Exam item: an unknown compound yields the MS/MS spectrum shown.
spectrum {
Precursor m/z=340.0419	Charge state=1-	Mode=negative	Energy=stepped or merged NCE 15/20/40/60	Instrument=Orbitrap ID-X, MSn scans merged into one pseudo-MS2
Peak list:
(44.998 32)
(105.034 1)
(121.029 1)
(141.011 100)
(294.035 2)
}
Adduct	[M+HCOO]-
Neutral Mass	295.0434
Precursor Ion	C15H15ClNO4S-
Formula	C14H14ClNO2S
Class	Thiophenes / Thiophene carboxylic acids and derivatives
Smiles	Cc1cc(Cl)ccc1OCCNC(=O)c1cccs1
